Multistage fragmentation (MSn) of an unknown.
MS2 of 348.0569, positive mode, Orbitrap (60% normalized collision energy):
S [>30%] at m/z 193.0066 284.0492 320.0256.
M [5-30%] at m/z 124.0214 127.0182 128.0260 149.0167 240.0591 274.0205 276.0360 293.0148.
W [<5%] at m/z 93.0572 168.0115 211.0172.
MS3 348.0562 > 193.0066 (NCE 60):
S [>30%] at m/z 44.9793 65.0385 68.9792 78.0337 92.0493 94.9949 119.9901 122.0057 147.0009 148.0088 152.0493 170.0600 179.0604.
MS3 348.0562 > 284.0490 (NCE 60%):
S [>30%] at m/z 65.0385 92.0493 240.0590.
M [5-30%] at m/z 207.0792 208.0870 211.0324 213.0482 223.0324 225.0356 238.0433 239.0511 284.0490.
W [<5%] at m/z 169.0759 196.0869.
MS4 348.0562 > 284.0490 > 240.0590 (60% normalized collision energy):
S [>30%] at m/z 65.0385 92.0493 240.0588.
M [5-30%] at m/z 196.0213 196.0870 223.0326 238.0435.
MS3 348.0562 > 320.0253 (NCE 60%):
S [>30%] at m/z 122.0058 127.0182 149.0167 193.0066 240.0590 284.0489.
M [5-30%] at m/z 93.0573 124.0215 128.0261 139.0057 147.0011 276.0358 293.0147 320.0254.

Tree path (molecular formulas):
C16H15ClN3O2S+ -(C8H10ClN)-> C8H5N2O2S+
C16H15ClN3O2S+ -(C2H5Cl)-> C14H10N3O2S+ -(CO2)-> C13H10N3S+
C16H15ClN3O2S+ -(C2H4)-> C14H11ClN3O2S+
Determine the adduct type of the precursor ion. [M+H]+
What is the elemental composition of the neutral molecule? C16H14ClN3O2S
Structure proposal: CCOC(=O)c1sc2ncnc(Nc3ccc(Cl)cc3)c2c1C
